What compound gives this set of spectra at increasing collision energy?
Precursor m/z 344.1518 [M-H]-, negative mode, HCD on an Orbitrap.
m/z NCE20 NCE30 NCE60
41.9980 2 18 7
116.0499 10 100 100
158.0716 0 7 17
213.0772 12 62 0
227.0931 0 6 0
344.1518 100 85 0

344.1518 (C20H18N5O-) dominates at low energy and 116.0499 (C8H6N-) at high energy.
Main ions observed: 213.0772 C11H9N4O-; 158.0716 C9H8N3-; 116.0499 C8H6N-; 41.9980 CNO-. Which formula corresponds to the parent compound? C20H19N5O. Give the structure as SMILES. Cn1nccc1-c1ccc(CNC(=O)Cn2ccc3ccccc32)cn1.
